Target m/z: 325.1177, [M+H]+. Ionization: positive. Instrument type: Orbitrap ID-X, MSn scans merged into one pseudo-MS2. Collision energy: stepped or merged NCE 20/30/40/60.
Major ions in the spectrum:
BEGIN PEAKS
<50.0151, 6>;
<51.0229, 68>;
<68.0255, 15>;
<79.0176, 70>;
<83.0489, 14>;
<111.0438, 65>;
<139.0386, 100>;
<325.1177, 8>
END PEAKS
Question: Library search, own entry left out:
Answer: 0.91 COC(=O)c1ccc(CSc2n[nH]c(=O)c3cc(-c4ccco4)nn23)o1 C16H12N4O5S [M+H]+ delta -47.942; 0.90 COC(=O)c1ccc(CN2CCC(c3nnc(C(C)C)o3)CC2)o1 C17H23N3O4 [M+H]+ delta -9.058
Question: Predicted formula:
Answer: C18H16N2O4
Question: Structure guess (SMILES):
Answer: COC(=O)c1ccc(Cn2cnc(-c3ccc(C)cc3)cc2=O)o1
